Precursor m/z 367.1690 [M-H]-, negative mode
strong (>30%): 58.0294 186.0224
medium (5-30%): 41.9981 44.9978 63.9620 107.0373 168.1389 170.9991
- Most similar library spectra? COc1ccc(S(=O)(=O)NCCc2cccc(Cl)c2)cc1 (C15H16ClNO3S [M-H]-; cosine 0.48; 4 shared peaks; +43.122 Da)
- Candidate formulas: C16H30FO6P (-0.3 ppm), C11H22F6N6O (+0.9 ppm), C18H28N2O4S (-1.9 ppm), C18H25F5O2 (-3.2 ppm); 33 CHNOPSFCl formulas within 5 ppm
- Molecular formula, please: C18H28N2O4S
- Loss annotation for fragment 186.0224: C11H19NO
- Substructure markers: 41.9981 = cyanate
- rdbe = 6
- What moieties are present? amide; methoxy; sulfonamide; benzene ring; long alkyl chain
- Which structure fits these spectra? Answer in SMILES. O(C)c1ccc(S(=O)(=O)NCCC(=O)NC2CCCCCCC2)cc1
- MS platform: Orbitrap ID-X
- Collision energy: 60% (normalized)
